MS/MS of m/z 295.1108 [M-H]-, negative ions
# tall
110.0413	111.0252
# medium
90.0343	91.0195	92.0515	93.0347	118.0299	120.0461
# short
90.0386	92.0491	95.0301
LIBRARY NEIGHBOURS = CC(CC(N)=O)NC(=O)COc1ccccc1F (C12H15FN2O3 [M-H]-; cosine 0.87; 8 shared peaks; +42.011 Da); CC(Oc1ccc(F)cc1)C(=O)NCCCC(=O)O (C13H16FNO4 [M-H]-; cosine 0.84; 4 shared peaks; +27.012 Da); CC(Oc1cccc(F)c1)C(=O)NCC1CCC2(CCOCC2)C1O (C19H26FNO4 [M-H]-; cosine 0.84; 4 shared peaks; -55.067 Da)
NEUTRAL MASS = 296.1172
FORMULA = C14H17FN2O4
PRECURSOR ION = C14H16FN2O4-
FRAGMENTS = 118.0299 C7H4NO-, 111.0252 C6H4FO-, 95.0301 C6H4F-, 93.0347 C6H5O-, 92.0491 C6H6N-
RDBE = 7
SMILES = NC(=O)C1(O)CCN(C(=O)COc2ccccc2F)CC1
INSTRUMENT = Bruker timsTOF Pro 2
COLLISION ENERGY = 60 eV
CCS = 169.2
